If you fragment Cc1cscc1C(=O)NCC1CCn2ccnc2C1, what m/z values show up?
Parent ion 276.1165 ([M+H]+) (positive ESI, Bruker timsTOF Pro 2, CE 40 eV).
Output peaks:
97.011 72
119.061 21
120.069 25
121.077 41
125.006 999
135.093 166
276.118 38
Ion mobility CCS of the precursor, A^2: 162.9
